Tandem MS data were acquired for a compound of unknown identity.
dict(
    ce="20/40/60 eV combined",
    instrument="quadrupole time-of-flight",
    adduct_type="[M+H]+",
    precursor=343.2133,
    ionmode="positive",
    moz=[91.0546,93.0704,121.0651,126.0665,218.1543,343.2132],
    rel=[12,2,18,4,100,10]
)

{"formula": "C19H26N4O2", "smiles": "COc1ccccc1C1CCC(C)CN1Cc1nnc2n1CCOC2"}
